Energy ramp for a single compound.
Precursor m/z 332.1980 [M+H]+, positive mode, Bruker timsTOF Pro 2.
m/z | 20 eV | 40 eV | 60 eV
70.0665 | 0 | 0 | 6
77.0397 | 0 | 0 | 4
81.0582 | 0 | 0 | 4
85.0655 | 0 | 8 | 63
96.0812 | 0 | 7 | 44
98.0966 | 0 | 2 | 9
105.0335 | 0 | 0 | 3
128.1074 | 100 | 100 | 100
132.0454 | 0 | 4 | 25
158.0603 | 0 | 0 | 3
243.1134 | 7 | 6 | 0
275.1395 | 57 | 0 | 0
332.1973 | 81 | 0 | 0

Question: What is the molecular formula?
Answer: C18H25N3O3
Question: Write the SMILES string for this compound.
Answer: COC1CCN(CC(=O)Nc2ccccc2C(=O)NC2CC2)CC1
